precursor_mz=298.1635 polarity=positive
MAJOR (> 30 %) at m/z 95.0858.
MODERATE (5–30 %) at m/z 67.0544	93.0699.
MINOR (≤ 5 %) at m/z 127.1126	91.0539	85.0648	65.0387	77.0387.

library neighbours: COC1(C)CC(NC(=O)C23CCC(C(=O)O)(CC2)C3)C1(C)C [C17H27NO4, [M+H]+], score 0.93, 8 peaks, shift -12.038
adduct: [M+H]+
candidate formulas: C13H22F3NO3 (+3.5 ppm), C13H25F2NO2S (-4.0 ppm), C9H21F2N7S (+5.1 ppm), C16H21F2NO2 (+7.4 ppm), C12H24FNO6 (-8.6 ppm); 18 CHNOPSFCl formulas within 10 ppm
formula: C13H22F3NO3
rdbe: 2
smiles: N(C(=O)CCOCC(F)(F)F)C1CC(C)(OC)C1(C)C
instrument: Bruker timsTOF Pro 2
collision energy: 40 eV
ccs: 168.5
